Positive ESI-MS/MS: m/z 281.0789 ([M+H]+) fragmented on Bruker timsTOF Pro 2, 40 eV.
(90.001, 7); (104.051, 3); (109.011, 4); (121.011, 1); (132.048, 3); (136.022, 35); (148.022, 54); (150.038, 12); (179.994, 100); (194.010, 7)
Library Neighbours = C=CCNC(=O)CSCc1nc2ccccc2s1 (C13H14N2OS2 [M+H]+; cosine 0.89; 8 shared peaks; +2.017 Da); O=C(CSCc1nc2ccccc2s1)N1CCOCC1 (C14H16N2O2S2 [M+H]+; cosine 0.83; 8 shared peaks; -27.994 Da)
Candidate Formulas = C10H14F6S (-1.5 ppm), C9H17Cl2F3N2 (-1.7 ppm), C13H16N2OS2 (+4.4 ppm), C10H12ClF3N4 (+4.9 ppm); 44 CHNOPSFCl formulas within 10 ppm
Formula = C13H16N2OS2
Smiles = CC(C)NC(=O)CSCc1nc2ccccc2s1
